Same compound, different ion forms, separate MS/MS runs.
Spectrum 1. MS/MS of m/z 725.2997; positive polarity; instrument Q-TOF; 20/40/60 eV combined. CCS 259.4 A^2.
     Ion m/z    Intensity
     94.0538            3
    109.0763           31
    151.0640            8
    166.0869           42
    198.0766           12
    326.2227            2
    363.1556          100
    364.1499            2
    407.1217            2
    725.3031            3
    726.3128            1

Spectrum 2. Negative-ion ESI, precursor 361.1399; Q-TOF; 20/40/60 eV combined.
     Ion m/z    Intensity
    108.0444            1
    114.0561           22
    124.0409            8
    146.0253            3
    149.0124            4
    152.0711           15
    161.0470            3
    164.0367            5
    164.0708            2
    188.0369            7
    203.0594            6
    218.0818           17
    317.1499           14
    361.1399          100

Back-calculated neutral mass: 362.1462 from 725.2997 as [2M+H]+; 362.1472 from 361.1399 as [M-H]-.
formula	C18H22N2O6
fragments	from the [2M+H]+ precursor, 363.1556 C18H23N2O6+; 198.0766 C9H12NO4+; 166.0869 C9H12NO2+; 109.0763 C6H9N2+; 94.0538 C5H6N2+
smiles	c1(N2CC(C(=O)N3CCCC3C(=O)O)CC2=O)ccc(OC)cc1OC
